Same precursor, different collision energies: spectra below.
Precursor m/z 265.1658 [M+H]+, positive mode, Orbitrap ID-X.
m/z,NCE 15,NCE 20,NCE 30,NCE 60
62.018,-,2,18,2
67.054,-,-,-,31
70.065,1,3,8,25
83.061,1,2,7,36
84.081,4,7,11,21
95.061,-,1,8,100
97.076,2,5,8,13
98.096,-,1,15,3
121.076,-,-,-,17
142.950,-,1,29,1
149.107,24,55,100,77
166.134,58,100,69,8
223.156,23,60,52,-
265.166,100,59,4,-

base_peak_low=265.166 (C13H21N4O2+); base_peak_high=95.061 (C5H7N2+)
FRAGMENTS: 223.156 C11H19N4O+, 166.134 C9H16N3+, 149.107 C9H13N2+, 121.076 C7H9N2+, 98.096 C6H12N+, 97.076 C5H9N2+, 95.061 C5H7N2+, 84.081 C5H10N+
FORMULA: C13H20N4O2
NAME: N-{2-[2-(1-methyl-1H-pyrazol-5-yl)piperidin-1-yl]-2-oxoethyl}acetamide
SMILES: CC(=O)NCC(=O)N1CCCCC1c1ccnn1C
